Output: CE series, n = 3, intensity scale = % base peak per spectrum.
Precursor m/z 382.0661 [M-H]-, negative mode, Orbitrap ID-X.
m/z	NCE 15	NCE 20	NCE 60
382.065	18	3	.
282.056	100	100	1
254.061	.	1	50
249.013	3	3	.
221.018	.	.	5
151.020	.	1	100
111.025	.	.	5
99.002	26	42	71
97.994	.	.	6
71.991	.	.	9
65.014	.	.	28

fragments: 151.020 C8H4FO2-; 99.002 C3H3N2S-
formula: C19H14FN3O3S
smiles: O=C(Nc1nccs1)C(c1cc(F)ccc1O)N1Cc2ccccc2C1=O
